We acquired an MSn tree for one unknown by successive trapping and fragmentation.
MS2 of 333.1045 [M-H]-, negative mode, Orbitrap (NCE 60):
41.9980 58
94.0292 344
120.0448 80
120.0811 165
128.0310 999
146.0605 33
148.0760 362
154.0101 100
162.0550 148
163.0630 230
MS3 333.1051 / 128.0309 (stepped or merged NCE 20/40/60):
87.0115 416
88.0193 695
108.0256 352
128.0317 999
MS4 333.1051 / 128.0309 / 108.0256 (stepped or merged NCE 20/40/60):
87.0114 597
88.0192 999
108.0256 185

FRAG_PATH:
C17H15F2N2O3-, minus C11H11NO3 gives C6H4F2N-, minus FH gives C6H3FN-
Q: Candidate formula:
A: C17H16F2N2O3
Q: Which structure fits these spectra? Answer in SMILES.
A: COc1cc(=O)n2c(c1C(=O)Nc1cc(F)cc(F)c1)CCCC2
